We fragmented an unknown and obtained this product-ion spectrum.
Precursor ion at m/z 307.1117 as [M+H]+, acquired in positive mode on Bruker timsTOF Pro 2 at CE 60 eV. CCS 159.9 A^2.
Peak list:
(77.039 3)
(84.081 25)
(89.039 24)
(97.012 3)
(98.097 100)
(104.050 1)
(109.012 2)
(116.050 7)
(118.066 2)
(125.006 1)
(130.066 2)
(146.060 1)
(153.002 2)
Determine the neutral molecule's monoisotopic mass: 306.1038
Fragment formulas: 116.050 C8H6N+; 98.097 C6H12N+; 84.081 C5H10N+
Composition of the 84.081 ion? C5H10N+
Do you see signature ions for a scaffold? 84.081 = tetrahydropyridinium (piperidine type); 77.039 = phenyl
Chemical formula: C15H18N2O3S
Which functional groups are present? sulfonamide; benzene ring; piperidine
Compound: 4-methyl-1-[2-(1,2-oxazol-5-yl)benzenesulfonyl]piperidine
Write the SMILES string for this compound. CC1CCN(S(=O)(=O)c2ccccc2-c2ccno2)CC1
